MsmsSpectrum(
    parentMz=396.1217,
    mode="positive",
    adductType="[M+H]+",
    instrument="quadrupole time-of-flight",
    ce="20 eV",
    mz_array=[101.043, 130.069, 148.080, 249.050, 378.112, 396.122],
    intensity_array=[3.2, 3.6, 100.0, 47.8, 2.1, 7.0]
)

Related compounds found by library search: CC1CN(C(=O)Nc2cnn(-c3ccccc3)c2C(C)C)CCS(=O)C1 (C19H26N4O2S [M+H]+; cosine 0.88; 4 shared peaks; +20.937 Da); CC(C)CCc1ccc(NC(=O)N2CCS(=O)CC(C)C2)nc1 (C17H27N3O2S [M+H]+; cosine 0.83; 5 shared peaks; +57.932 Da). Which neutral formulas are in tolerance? C18H22FN3O2S2 (+1.7 ppm), C15H15F2N7O4 (-2.4 ppm), C15H23ClF5NOS (+8.9 ppm); 154 CHNOPSFCl formulas within 10 ppm. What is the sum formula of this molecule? C18H22FN3O2S2. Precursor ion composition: C18H23FN3O2S2+. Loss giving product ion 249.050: C6H13NOS. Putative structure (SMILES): Cc1nc(NC(=O)N2CCS(=O)CC(C)C2)sc1Cc1ccccc1F.
